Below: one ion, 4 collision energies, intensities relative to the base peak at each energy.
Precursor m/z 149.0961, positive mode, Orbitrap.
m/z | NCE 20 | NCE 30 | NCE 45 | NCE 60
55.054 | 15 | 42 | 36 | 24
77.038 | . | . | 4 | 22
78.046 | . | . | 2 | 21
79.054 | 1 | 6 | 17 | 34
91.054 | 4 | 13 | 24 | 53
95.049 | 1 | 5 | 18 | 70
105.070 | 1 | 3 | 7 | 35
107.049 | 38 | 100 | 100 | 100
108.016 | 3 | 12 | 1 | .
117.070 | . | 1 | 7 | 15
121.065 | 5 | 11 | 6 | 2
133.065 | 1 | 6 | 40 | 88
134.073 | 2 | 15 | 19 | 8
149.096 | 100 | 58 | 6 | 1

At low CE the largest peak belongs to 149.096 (C10H13O+); by high CE, 107.049 (C7H7O+) is largest.
State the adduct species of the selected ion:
[M+H]+
Peak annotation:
134.073 C9H10O+; 133.065 C9H9O+; 121.065 C8H9O+; 117.070 C9H9+; 107.049 C7H7O+; 105.070 C8H9+; 91.054 C7H7+; 79.054 C6H7+
Which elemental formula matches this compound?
C10H12O
Chemical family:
Hydrocarbon derivatives / Tropones
Putative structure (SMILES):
CC(C)c1cccc(=O)cc1
Identify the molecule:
Nezukone
